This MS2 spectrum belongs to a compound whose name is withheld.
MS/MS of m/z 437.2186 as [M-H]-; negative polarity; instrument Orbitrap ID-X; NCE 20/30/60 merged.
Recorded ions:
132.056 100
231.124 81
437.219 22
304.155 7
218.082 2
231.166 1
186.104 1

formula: C24H30N4O4
smiles: CCCC(NC(=O)Cc1ccc(OCC)c(OCC)c1)C(=O)Nc1nc2ccccc2[nH]1
name: N-(1H-1,3-BENZODIAZOL-2-YL)-2-[2-(3,4-DIETHOXYPHENYL)ACETAMIDO]PENTANAMIDE
